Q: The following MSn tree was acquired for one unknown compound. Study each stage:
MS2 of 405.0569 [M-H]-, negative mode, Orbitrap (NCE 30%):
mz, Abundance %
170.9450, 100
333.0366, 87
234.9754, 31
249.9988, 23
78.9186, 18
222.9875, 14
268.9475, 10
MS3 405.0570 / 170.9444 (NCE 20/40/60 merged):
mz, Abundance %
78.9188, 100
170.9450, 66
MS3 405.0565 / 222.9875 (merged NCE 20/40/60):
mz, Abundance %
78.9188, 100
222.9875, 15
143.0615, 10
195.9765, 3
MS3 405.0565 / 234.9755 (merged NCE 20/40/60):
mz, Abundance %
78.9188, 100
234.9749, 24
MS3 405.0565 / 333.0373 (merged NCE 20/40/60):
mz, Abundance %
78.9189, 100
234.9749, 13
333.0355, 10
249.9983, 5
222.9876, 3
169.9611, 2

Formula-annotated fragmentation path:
C17H18BrN4O3-, minus C11H14N4O2 gives C6H4BrO-
C17H18BrN4O3-, minus C3H4O2 gives C14H14BrN4O-
Question: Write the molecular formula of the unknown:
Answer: C17H19BrN4O3
Question: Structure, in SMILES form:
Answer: c1(OC(C)C(=O)Nc2cnn(CC(=O)NC3CC3)c2)ccc(Br)cc1
